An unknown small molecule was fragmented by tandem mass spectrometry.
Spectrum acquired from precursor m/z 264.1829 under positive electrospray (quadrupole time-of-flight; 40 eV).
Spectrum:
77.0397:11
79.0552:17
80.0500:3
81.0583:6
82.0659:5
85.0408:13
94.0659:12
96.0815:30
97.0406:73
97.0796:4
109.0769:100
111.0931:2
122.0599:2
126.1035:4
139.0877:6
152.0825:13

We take [M+H]+, so the intact neutral weighs 264.1829 - 1.0073 = 263.1756 Da.
Within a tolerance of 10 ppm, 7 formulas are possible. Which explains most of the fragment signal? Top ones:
C10H22FN5O2 -0.5 ppm, 20%
C11H26N3O2P -2.4 ppm, 20%
C13H21N5O +3.9 ppm, 98%
Highest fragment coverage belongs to C13H21N5O, which deviates by +3.9 ppm and has RDBE 6.
So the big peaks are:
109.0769 C6H9N2+, loss of C7H13N3O
97.0406 C4H5N2O+, loss of C9H17N3
96.0815 C6H10N+, loss of C7H12N4O
85.0408 C3H5N2O+, loss of C10H17N3
79.0552 C6H7+, loss of C7H15N5O
So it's Cn1nccc1CCNC(=O)N1CC2CCC2(N)C1, which fits C13H21N5O.
